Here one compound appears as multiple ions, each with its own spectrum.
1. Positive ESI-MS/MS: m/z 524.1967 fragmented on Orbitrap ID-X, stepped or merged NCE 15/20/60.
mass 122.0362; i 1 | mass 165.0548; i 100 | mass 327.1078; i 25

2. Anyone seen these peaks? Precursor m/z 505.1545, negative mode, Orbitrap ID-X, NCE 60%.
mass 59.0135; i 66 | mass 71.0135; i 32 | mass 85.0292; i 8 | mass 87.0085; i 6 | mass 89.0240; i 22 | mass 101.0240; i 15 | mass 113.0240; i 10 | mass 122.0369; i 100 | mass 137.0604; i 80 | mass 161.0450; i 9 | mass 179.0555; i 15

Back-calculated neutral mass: 506.1629 from 524.1967 as [M+NH4]+; 506.1618 from 505.1545 as [M-H]-.
Q: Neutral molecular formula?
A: C21H30O14
Q: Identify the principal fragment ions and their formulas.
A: from the [M+NH4]+ precursor, 327.1078 C15H19O8+; 165.0548 C9H9O3+
Q: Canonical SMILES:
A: C1(O)C(O)C(O)C(OC2OC(CO)C(OC(=O)c3c(C)cc(O)cc3OC)C(O)C2O)C(O)C1O
